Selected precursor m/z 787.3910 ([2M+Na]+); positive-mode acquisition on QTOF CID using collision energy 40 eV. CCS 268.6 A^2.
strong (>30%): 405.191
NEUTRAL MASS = 382.2005
FORMULA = C21H26N4O3
PRECURSOR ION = C42H52N8NaO6+
